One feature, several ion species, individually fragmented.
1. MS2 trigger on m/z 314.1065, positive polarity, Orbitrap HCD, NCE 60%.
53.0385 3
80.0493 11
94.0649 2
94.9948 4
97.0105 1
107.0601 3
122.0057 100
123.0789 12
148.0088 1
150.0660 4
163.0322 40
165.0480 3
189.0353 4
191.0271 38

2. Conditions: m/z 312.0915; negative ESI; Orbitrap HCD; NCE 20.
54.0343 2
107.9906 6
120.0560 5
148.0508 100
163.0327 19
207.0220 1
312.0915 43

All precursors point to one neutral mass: 313.0992 from 314.1065 as [M+H]+, 313.0988 from 312.0915 as [M-H]-.
{"formula": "C15H15N5OS", "fragments": "from the [M+H]+ precursor, 191.0271 C9H7N2OS+, 189.0353 C9H7N3S+, 163.0322 C8H7N2S+, 150.0660 C7H8N3O+, 123.0789 C6H9N3+", "smiles": "c1csc(-c2cc(C(=O)NCc3cc(C)ncn3)n(C)n2)c1"}
